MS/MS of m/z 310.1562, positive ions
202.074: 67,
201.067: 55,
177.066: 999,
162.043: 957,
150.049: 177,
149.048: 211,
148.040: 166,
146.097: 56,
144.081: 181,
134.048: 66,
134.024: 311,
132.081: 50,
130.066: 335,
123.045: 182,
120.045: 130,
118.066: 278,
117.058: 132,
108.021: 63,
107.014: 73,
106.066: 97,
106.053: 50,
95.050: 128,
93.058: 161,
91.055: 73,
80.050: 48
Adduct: [M+H]+
Neutral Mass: 309.1477
Formula: C18H19N3O2
Groups: methoxy, benzene ring, pyridine, pyrrolidine
Smiles: COc1ccc2oc(N3CCC(Cc4ccncc4)C3)nc2c1
Instrument: Bruker timsTOF Pro 2
Collision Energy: 60 eV
